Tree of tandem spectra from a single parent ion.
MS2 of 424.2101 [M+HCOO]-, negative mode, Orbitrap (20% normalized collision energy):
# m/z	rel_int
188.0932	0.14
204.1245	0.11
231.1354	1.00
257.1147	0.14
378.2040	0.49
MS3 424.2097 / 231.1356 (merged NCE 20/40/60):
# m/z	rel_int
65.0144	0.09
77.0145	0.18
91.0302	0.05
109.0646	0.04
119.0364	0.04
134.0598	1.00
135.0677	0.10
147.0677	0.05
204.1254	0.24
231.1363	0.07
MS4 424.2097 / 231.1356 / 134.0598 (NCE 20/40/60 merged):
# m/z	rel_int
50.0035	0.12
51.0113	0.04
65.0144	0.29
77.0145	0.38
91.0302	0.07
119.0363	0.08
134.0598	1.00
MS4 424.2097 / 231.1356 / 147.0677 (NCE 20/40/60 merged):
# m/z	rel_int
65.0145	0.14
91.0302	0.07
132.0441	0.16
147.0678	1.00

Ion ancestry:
C21H26N7O3-, minus C10H11NO3 gives C11H15N6-, minus C5H9N2 gives C6H6N4-
C21H26N7O3-, minus C10H11NO3 gives C11H15N6-, minus C4H8N2 gives C7H7N4-
1. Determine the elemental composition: C20H25N7O
2. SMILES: CCc1ccc(NC(=O)N2CCN(c3cnn4c(CC)nnc4c3)CC2)cc1
3. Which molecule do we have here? 4-{3-ETHYL-[1,2,4]TRIAZOLO[4,3-B]PYRIDAZIN-7-YL}-N-(4-ETHYLPHENYL)PIPERAZINE-1-CARBOXAMIDE
